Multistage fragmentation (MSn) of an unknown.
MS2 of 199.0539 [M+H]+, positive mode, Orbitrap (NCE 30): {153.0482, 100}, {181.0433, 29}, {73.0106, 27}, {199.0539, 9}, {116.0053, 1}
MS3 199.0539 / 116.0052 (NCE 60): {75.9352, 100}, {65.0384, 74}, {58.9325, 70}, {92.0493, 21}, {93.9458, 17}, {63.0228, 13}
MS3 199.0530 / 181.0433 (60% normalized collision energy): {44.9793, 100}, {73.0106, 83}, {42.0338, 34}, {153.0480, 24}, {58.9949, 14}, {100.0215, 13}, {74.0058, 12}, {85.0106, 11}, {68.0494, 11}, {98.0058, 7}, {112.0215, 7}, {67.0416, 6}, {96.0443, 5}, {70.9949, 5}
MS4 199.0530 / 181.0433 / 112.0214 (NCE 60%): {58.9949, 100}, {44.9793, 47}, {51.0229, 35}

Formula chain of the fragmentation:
C8H11N2O2S+, minus H2O gives C8H9N2OS+
Molecular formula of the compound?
C8H10N2O2S
Output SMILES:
Cc1nsc(NC2CC2)c1C(=O)O
